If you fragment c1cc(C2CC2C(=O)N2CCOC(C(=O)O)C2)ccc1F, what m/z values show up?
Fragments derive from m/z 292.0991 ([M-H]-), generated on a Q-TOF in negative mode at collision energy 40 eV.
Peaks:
86.024  21 "C3H4NO2-"; 130.051  32 "C5H8NO3-"; 131.054  20; 133.046  54 "C9H6F-"; 134.072  25; 135.062  100 "C9H8F-"; 161.042  16 "C10H6FO-"; 179.052  61; 179.058  13 "C9H9NO3-"; 221.080  24; 222.092  57; 234.058  12 "C12H9FNO3-"
Ion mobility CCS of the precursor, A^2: 167.1
